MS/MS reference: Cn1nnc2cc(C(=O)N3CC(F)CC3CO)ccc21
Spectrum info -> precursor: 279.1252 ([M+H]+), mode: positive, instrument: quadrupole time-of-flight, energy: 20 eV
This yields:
ms2 = [(102.0720, 282), (104.0503, 23), (132.0452, 124), (160.0514, 1000), (279.1258, 214)]
Ion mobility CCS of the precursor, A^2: 164.3
